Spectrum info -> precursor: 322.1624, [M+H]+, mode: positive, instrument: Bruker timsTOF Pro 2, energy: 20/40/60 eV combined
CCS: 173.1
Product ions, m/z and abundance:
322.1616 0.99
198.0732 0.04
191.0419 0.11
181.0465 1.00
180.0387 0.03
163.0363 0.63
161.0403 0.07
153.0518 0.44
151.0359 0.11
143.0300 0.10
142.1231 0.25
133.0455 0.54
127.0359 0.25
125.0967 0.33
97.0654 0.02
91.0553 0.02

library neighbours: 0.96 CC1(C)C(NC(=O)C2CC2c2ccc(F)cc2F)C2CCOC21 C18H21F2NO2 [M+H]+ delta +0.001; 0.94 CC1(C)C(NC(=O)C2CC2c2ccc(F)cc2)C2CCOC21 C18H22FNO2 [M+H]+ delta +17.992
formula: C18H21F2NO2
smiles: CC1(C)C(NC(=O)C2CC2c2cccc(F)c2F)C2CCOC21
name: 2-(2,3-difluorophenyl)-N-{7,7-dimethyl-2-oxabicyclo[3.2.0]heptan-6-yl}cyclopropane-1-carboxamide
